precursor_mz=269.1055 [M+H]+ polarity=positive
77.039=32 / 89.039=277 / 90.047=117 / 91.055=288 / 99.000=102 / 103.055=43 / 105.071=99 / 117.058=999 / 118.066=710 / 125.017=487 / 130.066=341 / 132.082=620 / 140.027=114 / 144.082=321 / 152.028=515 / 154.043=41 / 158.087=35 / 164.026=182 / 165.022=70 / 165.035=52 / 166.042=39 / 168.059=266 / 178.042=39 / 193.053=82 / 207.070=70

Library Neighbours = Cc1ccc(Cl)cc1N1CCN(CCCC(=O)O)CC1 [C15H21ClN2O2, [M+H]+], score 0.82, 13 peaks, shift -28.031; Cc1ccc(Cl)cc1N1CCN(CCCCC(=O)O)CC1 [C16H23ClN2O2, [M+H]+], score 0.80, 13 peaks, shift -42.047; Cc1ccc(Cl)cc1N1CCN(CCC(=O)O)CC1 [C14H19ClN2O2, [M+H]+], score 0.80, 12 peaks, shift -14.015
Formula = C13H17ClN2O2
Precursor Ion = C13H18ClN2O2+
Fragments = 152.028 C8H7ClN+; 144.082 C10H10N+; 132.082 C9H10N+; 130.066 C9H8N+; 125.017 C7H6Cl+; 118.066 C8H8N+; 117.058 C8H7N+; 91.055 C7H7+
Diagnostic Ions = 125.017 = chlorobenzyl
Smiles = Cc1ccc(Cl)cc1N1CCN(CC(=O)O)CC1
Instrument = Bruker timsTOF Pro 2
Collision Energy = 60 eV
Ccs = 162.6
